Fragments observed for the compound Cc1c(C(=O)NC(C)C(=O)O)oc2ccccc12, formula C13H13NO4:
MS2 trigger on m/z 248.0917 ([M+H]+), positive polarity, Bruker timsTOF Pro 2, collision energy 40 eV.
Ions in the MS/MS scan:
tall (above 30% of base peak) at m/z 103.055 [C8H7+] 159.045 [C10H7O2+].
medium (5-30%) at m/z 77.039 [C6H5+] 131.049 [C9H7O+].
short (below 5%) at m/z 115.055 [C9H7+].
